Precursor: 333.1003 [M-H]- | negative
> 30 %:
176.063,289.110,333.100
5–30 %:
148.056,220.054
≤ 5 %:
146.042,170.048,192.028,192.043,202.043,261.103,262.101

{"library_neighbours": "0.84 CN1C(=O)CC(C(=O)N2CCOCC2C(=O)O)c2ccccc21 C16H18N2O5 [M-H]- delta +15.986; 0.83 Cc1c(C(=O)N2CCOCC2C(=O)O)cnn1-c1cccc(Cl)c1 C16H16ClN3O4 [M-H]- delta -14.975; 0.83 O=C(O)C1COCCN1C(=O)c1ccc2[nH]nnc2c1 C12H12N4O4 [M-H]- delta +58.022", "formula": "C15H15FN4O4", "neutral_losses": "CO2 (carbon dioxide) to 289.110", "groups": "carboxylic acid; amide; benzene ring; morpholine; aryl fluoride", "smiles": "C1COCC(C(=O)O)N1C(=O)c1nnn(-c2ccc(F)cc2)c1C", "instrument": "Bruker timsTOF Pro 2", "collision_energy": "20 eV", "ccs": "182.5"}
